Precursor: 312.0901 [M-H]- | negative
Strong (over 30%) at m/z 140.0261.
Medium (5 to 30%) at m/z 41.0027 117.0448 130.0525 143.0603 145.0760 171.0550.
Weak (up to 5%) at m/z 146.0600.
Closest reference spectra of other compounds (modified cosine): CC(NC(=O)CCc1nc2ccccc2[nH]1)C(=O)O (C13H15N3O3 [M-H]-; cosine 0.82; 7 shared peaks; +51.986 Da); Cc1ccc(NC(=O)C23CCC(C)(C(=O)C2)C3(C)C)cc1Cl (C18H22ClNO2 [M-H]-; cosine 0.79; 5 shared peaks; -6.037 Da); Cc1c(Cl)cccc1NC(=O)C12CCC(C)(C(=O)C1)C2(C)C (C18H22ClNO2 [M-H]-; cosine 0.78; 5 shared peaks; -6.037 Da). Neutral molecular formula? C17H16ClN3O. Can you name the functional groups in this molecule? amide, benzene ring, imidazole, aryl chloride. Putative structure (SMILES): Cc1ccc(NC(=O)CCc2ccc3nc[nH]c3c2)cc1Cl. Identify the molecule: 3-(1H-1,3-BENZODIAZOL-5-YL)-N-(3-CHLORO-4-METHYLPHENYL)PROPANAMIDE. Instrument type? Orbitrap ID-X. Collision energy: 60% (normalized).
